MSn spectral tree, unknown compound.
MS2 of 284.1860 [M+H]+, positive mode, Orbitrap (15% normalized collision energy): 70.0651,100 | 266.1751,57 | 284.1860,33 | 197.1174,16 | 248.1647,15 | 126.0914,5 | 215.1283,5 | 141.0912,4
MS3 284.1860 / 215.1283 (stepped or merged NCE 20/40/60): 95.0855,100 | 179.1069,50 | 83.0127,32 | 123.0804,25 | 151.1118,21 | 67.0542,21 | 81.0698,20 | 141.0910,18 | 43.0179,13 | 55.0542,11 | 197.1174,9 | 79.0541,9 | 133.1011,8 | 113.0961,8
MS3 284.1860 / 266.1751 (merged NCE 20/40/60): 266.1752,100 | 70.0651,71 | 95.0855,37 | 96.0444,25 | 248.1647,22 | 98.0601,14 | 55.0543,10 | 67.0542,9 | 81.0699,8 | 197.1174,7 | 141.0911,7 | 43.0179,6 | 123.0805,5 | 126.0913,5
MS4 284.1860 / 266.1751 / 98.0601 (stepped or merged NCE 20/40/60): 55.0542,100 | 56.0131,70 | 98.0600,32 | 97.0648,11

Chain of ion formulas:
C15H26NO4+, minus C4H7N gives C11H19O4+
C15H26NO4+, minus H2O gives C15H24NO3+, minus C10H16O2 gives C5H8NO+
{"formula": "C15H25NO4", "class": "Organooxygen compounds / Carbonyl compounds", "smiles": "CC(C(=O)CCCCC(O)C(C)O)C(=O)N1C=CCC1"}
